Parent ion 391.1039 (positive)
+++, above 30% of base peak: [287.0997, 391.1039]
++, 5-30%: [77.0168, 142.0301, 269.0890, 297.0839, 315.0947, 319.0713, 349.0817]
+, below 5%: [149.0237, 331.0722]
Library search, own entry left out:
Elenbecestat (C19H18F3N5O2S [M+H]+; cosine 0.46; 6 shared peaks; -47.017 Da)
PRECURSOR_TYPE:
[M+H]+
Formula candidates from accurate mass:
C12H16ClFN8O4 (-0.2 ppm), C18H22ClF2O3P (+0.8 ppm), C18H16F2N4O2S (+1.1 ppm), C22H21Cl2FO (+3.3 ppm); 91 CHNOPSFCl formulas within 5 ppm
Assigned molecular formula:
C18H16F2N4O2S
Main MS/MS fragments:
315.0947 C17H13F2N2O2+; 287.0997 C16H13F2N2O+; 269.0890 C16H11F2N2+
Proposed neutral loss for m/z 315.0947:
CH4N2S
Predicted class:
Benzenoids > Benzene and substituted derivatives > Anilides
Give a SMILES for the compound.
NC1=NC2(c3cc(NC(=O)c4ccc(F)cn4)ccc3F)COCC2CS1
Which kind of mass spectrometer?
Orbitrap ID-X
Collision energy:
NCE 20%
